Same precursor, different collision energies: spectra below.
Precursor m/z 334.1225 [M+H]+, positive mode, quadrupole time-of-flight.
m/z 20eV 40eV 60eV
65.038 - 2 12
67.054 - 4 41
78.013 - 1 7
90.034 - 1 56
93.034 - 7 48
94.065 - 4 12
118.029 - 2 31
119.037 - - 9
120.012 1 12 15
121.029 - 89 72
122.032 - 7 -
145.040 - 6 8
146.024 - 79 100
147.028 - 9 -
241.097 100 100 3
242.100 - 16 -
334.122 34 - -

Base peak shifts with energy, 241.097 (C14H13N2O2+) first, then 146.024 (C8H4NO2+) at the top of the ramp.
fragments: 241.097 C14H13N2O2+; 146.024 C8H4NO2+; 120.012 C3H6NO2S+; 118.029 C7H4NO+; 94.065 C6H8N+; 93.034 C6H5O+; 90.034 C6H4N+; 67.054 C5H7+
formula: C16H19N3O3S
smiles: CS(C)(=O)=NC(=O)c1ccc(NC(=O)C2(C#N)CCCC2)cc1
